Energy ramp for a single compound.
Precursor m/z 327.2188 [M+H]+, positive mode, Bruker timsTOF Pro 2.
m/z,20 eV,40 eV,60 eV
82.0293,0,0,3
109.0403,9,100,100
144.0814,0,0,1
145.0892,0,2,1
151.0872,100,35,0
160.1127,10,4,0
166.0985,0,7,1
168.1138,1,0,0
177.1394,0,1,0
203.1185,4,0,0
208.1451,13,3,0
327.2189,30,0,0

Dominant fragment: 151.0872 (C8H11N2O+) at low energy, 109.0403 (C5H5N2O+) at high energy.
Which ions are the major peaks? 208.1451 C11H18N3O+; 151.0872 C8H11N2O+; 109.0403 C5H5N2O+. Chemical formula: C19H26N4O. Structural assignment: Cc1c(C(=O)N2Cc3ccccc3N(C)CC2C)cnn1C(C)C.
